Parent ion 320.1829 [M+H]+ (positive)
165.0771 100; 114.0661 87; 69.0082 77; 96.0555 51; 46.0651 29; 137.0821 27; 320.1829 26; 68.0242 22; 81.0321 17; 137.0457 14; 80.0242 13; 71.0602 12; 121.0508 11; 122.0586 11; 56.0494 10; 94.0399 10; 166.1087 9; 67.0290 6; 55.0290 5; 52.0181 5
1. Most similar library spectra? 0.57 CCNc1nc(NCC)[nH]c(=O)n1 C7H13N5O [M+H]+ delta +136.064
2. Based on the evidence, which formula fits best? C14H21N7O2
3. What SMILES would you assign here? c1cc(OCCC)nnc1Oc1nc(NCC)nc(N(C)C)n1
4. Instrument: Orbitrap ID-X, MSn scans merged into one pseudo-MS2
5. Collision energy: NCE 20/40/45/60 merged
